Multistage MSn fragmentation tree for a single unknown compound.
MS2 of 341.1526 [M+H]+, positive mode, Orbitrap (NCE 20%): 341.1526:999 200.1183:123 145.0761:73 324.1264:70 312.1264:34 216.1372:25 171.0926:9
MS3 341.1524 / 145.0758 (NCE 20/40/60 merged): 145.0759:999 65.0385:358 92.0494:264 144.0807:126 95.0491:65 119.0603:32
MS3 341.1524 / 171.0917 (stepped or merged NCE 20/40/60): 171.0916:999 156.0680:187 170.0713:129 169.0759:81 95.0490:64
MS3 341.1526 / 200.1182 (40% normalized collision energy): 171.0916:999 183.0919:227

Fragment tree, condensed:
C19H22ClN4+, minus C10H13ClN2 gives C9H9N2+
C19H22ClN4+, minus C8H11ClN2 gives C11H11N2+
C19H22ClN4+, minus C7H8ClN gives C12H14N3+
formula: C19H21ClN4
smiles: Clc1cccc(CN=C2Nc3ccccc3NC23CCNCC3)c1
name: Liproxstatin-1
